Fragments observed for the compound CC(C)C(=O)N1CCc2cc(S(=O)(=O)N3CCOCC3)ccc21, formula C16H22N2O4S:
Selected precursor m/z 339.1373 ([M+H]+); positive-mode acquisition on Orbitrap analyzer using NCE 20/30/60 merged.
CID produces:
S, > 30 % at m/z 118.0647 [C8H8N+] 134.0597 188.1068 [C12H14NO+] 252.0687 [C12H14NO3S+].
M, 5–30 % at m/z 119.0725 [C8H9N+] 182.0268 [C8H8NO2S+] 288.0918 [C15H16N2O2S+] 339.1349 [C16H23N2O4S+].
